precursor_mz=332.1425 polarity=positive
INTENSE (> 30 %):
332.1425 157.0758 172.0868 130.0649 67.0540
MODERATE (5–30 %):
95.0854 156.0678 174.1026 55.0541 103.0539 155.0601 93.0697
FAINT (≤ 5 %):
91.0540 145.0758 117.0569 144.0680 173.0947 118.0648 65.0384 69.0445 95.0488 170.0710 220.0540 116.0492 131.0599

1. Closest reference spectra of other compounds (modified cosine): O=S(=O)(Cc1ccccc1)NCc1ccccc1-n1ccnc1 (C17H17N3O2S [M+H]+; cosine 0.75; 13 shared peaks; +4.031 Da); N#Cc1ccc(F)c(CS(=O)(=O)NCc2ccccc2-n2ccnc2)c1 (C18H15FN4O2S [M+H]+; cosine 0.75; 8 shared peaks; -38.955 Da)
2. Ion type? [M+H]+
3. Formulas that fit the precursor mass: C17H21N3O2S (-0.7 ppm), C12H22ClN7S (+1.9 ppm), C12H24F3N3S2 (-3.5 ppm), C19H22ClNO2 (+4.0 ppm); 26 CHNOPSFCl formulas within 5 ppm
4. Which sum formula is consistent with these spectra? C17H21N3O2S
5. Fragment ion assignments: 172.0868 C10H10N3+, 157.0758 C10H9N2+, 156.0678 C10H8N2+, 95.0854 C7H11+, 67.0540 C5H7+
6. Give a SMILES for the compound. c1(-n2ccnc2)ccccc1CNS(=O)(=O)CC1CC2(CC2)C1
7. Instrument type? Orbitrap ID-X
8. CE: merged NCE 20/45/60
